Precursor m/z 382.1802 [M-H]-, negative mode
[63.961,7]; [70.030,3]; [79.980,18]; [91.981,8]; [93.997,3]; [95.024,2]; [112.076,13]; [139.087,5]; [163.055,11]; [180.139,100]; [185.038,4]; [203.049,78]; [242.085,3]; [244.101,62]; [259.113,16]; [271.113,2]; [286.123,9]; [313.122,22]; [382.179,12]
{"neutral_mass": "383.1879", "formula": "C18H29N3O4S", "rdbe": "6", "smiles": "CC(C)c1cc(CNS(=O)(=O)C2CCCN(C(=O)C3CCCC3)C2)on1", "instrument": "Bruker timsTOF Pro 2", "collision_energy": "40 eV", "ccs": "197.7"}
